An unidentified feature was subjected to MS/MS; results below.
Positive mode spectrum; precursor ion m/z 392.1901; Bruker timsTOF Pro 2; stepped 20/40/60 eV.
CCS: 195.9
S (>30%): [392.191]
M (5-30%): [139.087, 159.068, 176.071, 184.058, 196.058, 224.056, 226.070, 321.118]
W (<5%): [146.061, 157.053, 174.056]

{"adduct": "[M+H]+", "formula": "C19H23F2N5O2", "groups": "amide; tertiary amine; benzene ring", "smiles": "c1(OC(F)F)ccc(-n2nnc(C(=O)N3CCCN(C4CC4)CC3)c2C)cc1"}
